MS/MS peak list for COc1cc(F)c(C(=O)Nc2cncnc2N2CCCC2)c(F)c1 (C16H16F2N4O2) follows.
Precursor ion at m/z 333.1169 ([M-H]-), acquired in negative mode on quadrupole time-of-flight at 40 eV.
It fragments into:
ion 143.0313: 100 / ion 123.0248: 80 / ion 128.0076: 74 / ion 93.0151: 21 / ion 73.0094: 3 / ion 108.0017: 3
